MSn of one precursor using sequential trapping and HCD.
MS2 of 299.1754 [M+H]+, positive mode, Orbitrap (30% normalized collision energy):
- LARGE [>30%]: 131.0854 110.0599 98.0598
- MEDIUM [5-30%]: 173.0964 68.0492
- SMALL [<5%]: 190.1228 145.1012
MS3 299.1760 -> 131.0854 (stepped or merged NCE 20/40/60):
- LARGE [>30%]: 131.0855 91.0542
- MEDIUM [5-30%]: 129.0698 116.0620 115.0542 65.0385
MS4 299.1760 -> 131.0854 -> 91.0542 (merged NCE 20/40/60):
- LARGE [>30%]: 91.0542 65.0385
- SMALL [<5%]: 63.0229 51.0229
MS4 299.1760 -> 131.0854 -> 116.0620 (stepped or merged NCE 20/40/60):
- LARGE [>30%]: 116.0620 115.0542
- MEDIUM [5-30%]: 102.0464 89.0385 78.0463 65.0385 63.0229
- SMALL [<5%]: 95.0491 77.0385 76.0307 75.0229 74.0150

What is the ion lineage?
C18H23N2O2+ -(C8H12N2O2)-> C10H11+ -(C3H4)-> C7H7+
C18H23N2O2+ -(C8H12N2O2)-> C10H11+ -(CH3)-> C9H8+
- From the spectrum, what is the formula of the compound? C18H22N2O2
- Best-matching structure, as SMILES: C1Cc2ccccc2C(CC(=O)NCc2c(C)noc2C)C1
